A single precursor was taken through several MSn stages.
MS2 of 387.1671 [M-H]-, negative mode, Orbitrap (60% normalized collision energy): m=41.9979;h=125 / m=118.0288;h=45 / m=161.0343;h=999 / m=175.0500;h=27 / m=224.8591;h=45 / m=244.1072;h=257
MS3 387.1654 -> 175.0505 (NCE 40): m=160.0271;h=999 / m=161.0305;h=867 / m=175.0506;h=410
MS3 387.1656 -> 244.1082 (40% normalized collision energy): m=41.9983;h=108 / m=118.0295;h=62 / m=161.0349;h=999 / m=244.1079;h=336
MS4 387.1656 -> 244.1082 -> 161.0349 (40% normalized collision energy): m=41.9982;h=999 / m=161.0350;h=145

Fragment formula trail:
C19H23N4O5- -(C10H16N2O3)-> C9H7N2O2-
C19H23N4O5- -(C6H9NO3)-> C13H14N3O2- -(C5H9N)-> C8H5N2O2-
Q: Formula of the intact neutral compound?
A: C19H24N4O5
Q: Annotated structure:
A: CCOC(=O)C(C)NC(=O)N1CCC(n2c(=O)[nH]c3ccccc3c2=O)CC1
